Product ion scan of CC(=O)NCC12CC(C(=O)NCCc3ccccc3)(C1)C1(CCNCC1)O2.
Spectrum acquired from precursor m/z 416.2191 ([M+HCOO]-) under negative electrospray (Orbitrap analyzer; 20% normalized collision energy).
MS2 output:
44.998:100 370.214:12 248.140:7
